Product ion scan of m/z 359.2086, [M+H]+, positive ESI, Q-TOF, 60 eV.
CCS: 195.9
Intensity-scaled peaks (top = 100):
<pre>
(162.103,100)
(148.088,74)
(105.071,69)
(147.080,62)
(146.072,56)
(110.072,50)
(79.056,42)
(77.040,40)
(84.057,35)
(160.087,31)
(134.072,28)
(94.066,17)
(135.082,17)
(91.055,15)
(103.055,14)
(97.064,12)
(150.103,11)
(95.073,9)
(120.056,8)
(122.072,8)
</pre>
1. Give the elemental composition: C19H26N4O3
2. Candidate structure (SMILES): Cc1cc(C)cc(OCC(=O)NCC2CC(c3nncn3C)CC2O)c1
